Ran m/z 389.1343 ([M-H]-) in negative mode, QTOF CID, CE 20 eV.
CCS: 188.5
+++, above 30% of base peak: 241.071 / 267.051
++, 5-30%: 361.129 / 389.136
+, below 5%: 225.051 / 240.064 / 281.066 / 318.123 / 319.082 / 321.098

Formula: C18H17F3N6O
Smiles: C#CCCC1(CCC(=O)Nc2cc(-c3n[nH]c(C)n3)cc(C(F)(F)F)c2)N=N1
